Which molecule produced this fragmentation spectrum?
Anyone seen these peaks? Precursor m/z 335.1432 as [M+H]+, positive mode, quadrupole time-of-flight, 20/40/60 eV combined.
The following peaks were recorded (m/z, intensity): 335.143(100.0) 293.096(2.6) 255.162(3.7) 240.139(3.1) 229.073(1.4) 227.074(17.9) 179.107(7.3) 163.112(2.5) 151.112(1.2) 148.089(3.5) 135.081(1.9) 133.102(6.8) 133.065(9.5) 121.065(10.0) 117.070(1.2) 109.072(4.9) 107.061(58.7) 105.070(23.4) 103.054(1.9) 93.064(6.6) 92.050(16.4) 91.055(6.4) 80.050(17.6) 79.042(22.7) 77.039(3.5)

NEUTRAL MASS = 334.1351
PRECURSOR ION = C17H23N2O3S+
FORMULA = C17H22N2O3S
SMILES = COc1cc(C)c(C(C)C)cc1S(=O)(=O)NCc1cccnc1
